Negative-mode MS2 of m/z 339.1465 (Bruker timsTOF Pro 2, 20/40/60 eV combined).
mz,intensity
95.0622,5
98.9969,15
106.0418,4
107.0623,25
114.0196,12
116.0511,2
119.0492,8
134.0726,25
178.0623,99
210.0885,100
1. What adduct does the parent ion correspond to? [M-H]-
2. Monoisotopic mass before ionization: 340.1535
3. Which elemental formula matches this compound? C18H20N4O3
4. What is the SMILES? COC(=O)C(Cc1c[nH]c2ccccc12)NC(=O)c1cc(C)nn1C
